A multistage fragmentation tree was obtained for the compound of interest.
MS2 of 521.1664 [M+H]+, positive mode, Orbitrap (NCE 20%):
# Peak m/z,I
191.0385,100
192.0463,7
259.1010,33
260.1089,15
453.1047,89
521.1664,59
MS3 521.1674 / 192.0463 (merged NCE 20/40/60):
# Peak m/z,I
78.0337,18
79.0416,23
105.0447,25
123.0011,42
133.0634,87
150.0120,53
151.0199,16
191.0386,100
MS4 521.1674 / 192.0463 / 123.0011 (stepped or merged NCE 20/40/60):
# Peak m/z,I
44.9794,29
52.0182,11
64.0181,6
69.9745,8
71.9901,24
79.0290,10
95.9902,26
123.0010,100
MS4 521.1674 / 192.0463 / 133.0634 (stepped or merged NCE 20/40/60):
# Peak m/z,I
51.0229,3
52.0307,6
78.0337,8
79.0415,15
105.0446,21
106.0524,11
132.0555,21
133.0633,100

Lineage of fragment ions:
C27H29N4O3S2+, minus C19H21O3S gives C8H8N4S+, minus CHNS gives C7H7N3+
FORMULA	C27H28N4O3S2
SMILES	Cc1cc(OCc2nnc(SC3CCCC3)n2-c2cccnc2)ccc1-c1ccc(S(C)(=O)=O)cc1
